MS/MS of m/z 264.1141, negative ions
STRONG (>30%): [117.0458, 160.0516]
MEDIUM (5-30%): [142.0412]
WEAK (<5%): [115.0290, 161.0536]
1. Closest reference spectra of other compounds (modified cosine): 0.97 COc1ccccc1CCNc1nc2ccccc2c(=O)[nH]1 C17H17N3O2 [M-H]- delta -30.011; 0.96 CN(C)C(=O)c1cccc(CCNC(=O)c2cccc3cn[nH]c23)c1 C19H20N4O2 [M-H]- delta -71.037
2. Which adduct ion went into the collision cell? [M-H]-
3. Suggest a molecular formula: C16H15N3O
4. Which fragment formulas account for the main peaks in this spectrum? 160.0516 C8H6N3O-, 142.0412 C8H4N3-, 117.0458 C7H5N2-
5. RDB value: 11
6. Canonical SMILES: O=c1[nH]c(NCCc2ccccc2)nc2ccccc12
7. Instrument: Bruker timsTOF Pro 2
8. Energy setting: 40 eV
9. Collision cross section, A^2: 237.1
